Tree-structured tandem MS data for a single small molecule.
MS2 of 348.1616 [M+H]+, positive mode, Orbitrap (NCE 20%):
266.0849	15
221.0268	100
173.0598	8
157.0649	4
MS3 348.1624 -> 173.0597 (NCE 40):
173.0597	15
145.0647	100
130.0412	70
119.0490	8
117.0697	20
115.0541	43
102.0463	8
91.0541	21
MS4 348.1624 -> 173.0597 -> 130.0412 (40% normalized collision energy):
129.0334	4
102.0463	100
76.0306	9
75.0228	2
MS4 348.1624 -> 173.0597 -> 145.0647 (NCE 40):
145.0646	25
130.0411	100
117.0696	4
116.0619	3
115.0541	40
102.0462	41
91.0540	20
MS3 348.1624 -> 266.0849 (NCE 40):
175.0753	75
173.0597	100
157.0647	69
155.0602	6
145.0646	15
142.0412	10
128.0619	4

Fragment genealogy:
C19H26NO3S+ -(C6H10)-> C13H16NO3S+
FORMULA	C19H25NO3S
SMILES	CCN(C1CCCCC1)S(=O)(=O)c1ccc(OC)c2ccccc12
